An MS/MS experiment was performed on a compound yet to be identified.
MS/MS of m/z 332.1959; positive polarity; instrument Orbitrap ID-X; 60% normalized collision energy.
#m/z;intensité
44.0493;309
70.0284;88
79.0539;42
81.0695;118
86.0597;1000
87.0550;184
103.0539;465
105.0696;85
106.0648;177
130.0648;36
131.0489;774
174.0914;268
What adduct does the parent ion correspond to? [M+H]+. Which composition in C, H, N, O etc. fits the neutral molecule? C18H25N3O3. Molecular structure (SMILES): O=C1CC(c2ccccc2)N(C(=O)NC2CCC(O)CC2)CCN1.
